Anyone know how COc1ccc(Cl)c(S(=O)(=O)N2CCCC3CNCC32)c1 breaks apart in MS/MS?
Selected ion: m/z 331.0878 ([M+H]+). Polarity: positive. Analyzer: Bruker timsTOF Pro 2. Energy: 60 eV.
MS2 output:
>30%: 77.039 [C6H5+]; 80.050 [C5H6N+]; 82.066 [C5H8N+]; 84.081 [C5H10N+]; 94.065 [C6H8N+]; 95.073 [C6H9N+]; 96.081 [C6H10N+]; 108.081 [C7H10N+]; 125.987 [C6H3ClO+]
5-30%: 68.050 [C4H6N+]; 79.055 [C6H7+]; 83.073 [C5H9N+]; 93.058 [C6H7N+]; 111.000 [C6H4Cl+]; 125.107 [C7H13N2+]; 141.011 [C7H6ClO+]
Collision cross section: 171.4
